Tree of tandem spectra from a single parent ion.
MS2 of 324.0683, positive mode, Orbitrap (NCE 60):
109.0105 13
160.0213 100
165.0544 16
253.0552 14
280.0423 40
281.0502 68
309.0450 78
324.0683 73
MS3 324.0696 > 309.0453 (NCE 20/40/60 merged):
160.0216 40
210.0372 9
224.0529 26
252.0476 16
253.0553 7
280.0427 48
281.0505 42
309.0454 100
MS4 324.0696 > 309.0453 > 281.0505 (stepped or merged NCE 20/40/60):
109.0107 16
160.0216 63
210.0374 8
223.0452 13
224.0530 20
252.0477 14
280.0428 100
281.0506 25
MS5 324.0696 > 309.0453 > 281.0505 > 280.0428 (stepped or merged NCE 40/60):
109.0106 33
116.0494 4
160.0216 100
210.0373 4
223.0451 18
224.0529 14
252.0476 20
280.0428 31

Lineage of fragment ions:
C18H14NO3S+ -(CH3)-> C17H11NO3S+ -(CO)-> C16H11NO2S+ -(H)-> C16H10NO2S+
1. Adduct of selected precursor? [M+H]+
2. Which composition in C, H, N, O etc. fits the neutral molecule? C18H13NO3S
3. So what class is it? Organoheterocyclic compounds > Benzopyrans > 1-benzopyrans
4. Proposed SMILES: CCc1cc2c(=O)c(-c3nc4ccccc4s3)coc2cc1O
